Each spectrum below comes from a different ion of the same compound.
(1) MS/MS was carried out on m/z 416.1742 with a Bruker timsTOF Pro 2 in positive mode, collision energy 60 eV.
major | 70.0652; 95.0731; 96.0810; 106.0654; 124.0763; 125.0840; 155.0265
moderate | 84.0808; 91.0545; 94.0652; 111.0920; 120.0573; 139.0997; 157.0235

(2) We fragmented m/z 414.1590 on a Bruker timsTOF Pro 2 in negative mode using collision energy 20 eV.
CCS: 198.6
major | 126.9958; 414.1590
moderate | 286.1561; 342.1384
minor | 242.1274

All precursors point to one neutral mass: 415.1669 from 416.1742 as [M+H]+; 415.1663 from 414.1590 as [M-H]-.
Formula: C22H26ClN3O3
Fragments: from the [M-H]- precursor, 342.1384 C19H21ClN3O-, 286.1561 C16H20N3O2-, 126.9958 C6H4ClO-
Smiles: CC(Oc1ccccc1Cl)C(=O)NC1CCN(CC(=O)Nc2ccccc2)CC1
Name: 2-(2-chlorophenoxy)-N-{1-[(phenylcarbamoyl)methyl]piperidin-4-yl}propanamide
